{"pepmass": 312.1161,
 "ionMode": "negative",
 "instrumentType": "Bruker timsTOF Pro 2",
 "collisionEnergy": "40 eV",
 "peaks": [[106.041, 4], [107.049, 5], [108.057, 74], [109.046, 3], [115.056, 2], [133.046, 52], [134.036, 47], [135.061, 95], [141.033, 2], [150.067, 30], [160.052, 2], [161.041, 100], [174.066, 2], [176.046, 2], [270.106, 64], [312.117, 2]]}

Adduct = [M-H]-
Formula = C17H16FN3O2
Smiles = CC(=O)Nc1ccc(NC(=O)C2CC2c2ccc(F)cc2)nc1
